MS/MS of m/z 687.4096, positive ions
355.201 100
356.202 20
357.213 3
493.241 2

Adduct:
[2M+Na]+
Exact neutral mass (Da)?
332.2100
Top-ranked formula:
C19H28N2O3
Instrument:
Bruker timsTOF Pro 2
Collision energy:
60 eV
Collision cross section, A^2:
279.9
